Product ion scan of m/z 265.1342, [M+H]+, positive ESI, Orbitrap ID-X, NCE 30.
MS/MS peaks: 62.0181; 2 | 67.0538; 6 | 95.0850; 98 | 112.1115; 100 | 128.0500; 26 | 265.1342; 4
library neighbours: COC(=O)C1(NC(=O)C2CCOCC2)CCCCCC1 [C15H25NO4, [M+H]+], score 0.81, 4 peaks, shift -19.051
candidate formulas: C9H18ClFN6 (+1.4 ppm), C14H17FN2O2 (-1.8 ppm), C17H16N2O (+2.5 ppm), C9H17F5N2O (+3.1 ppm), C15H21O2P (-3.8 ppm); 9 CHNOPSFCl formulas within 5 ppm
formula: C14H17FN2O2
precursor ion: C14H18FN2O2+
fragments: 112.1115 C7H14N+, 95.0850 C7H11+, 67.0538 C5H7+
smiles: OC1(CNc2nc3c(F)cccc3o2)CCCCC1
